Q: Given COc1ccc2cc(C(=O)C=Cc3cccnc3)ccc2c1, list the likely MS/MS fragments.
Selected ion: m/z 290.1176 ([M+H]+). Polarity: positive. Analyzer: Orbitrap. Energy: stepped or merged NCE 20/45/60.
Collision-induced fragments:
tall [>30%]: 290.1179 132.0445 104.0494 | medium [5-30%]: 218.0970 247.0999 246.0920 229.0893 275.0948
